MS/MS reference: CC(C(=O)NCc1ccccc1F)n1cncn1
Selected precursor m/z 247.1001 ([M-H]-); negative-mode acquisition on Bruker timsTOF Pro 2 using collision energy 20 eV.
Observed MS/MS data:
[247.099,453](C12H12FN4O-) [130.029,31](C8H4NO-) [121.050,164](C5H5N4-) [68.026,999](C2H2N3-)
Collision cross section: 155.1
